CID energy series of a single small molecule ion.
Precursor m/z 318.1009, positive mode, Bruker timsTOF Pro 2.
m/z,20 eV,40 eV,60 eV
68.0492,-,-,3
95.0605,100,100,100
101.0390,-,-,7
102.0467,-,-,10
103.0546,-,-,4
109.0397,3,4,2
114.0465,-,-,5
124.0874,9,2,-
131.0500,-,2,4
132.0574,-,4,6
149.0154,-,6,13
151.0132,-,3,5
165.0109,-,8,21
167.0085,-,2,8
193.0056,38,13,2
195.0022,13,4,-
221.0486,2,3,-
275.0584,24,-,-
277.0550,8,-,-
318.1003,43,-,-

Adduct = [M+H]+
Formula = C16H16ClN3O2
Smiles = CN(Cc1cnn(C)c1)C(=O)C1=Cc2cc(Cl)ccc2OC1
Name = 6-chloro-N-methyl-N-[(1-methyl-1H-pyrazol-4-yl)methyl]-2H-chromene-3-carboxamide
